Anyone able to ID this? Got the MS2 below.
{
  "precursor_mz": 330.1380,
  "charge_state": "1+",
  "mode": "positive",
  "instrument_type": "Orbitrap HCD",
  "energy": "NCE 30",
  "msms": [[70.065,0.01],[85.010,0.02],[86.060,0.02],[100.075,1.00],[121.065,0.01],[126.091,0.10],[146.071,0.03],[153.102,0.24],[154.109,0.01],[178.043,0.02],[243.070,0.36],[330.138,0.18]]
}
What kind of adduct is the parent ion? [M+H]+. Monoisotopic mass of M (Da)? 329.1310. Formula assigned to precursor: C16H20N5OS+. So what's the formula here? C16H19N5OS. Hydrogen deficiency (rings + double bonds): 10. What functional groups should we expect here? tertiary amine, benzene ring, morpholine. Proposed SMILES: c1ccc(-c2nnc3sc(CCCN4CCOCC4)nn23)cc1.
